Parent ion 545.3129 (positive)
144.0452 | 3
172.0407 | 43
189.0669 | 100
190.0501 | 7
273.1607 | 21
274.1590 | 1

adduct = [2M+H]+
neutral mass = 272.1525
formula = C16H20N2O2
smiles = CCC(C)(CC)NC(=O)c1cc2ccccc2c(=O)[nH]1
instrument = Bruker timsTOF Pro 2
collision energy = 40 eV
ccs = 245.4
